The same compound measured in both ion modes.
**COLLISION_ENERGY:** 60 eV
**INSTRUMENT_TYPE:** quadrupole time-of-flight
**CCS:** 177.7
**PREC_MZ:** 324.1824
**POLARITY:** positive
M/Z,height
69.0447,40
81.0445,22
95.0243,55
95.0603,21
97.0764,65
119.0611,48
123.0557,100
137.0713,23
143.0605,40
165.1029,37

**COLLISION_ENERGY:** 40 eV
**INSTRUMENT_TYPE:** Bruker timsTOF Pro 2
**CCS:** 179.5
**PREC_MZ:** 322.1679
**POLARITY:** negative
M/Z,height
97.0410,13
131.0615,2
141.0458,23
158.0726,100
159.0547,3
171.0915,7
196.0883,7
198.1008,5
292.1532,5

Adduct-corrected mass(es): 323.1751 from 324.1824 as [M+H]+; 323.1752 from 322.1679 as [M-H]-.
{"formula": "C18H21N5O", "fragments": "from the [M-H]- precursor, 196.0883 C12H10N3-, 171.0915 C11H11N2-, 158.0726 C9H8N3-, 141.0458 C9H5N2-, 97.0410 C4H5N2O-", "smiles": "CCn1ccnc1C1OCCC1Nc1ncnc2c(C)cccc12"}
